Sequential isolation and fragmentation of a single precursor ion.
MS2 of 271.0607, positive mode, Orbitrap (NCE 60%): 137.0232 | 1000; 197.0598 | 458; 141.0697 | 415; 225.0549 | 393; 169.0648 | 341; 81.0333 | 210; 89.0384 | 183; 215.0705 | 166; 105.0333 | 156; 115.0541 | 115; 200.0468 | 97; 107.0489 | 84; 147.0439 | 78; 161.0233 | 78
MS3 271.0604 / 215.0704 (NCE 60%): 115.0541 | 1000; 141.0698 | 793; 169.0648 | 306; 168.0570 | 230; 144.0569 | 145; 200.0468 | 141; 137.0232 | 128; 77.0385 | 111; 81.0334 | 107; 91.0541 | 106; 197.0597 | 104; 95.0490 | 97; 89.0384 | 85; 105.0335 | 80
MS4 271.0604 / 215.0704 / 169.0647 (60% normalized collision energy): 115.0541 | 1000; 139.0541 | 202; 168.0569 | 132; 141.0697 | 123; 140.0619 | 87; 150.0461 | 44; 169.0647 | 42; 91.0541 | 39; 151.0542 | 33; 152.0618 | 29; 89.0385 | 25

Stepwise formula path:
C15H11O5+, minus C2O2 gives C13H11O3+, minus CH2O2 gives C12H9O+
Which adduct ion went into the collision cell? [M+H]+
MolecularFormula: C15H10O5
So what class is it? Aurone flavonoids
Structural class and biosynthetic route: Shikimates and Phenylpropanoids; Flavonoids; Aurones
Best-matching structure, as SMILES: O=C1C(=Cc2ccc(O)c(O)c2)Oc2cc(O)ccc21
Name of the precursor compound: Sulfuretin
Name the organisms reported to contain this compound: Toxicodendron vernicifluum, Dalbergia odorifera, Astragalus microcephalus, Dipteryx odorata and 6 more
